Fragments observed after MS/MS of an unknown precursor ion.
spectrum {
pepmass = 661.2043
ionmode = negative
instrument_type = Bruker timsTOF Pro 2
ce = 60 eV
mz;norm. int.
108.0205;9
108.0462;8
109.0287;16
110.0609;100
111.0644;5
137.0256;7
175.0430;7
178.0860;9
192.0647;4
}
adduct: [2M-H]-
neutral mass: 331.1056
fragments: 110.0609 C6H8NO-; 109.0287 C6H5O2-; 108.0205 C6H4O2-
formula: C17H17NO6
smiles: Cc1oc(CNC(=O)C2Oc3ccccc3OC2C)cc1C(=O)O
